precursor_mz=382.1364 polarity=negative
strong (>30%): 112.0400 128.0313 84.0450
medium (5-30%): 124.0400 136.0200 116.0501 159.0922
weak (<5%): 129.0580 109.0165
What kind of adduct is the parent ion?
[M-H]-
MolecularFormula:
C21H19F2N3O2
Elemental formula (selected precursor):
C21H18F2N3O2-
Neutral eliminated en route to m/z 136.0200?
C14H15FN2O
Best-matching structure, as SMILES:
CN(Cc1cc2ccccc2[nH]1)C(=O)C1CC(=O)N(c2c(F)cccc2F)C1
MS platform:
Orbitrap ID-X
CE:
60% (normalized)
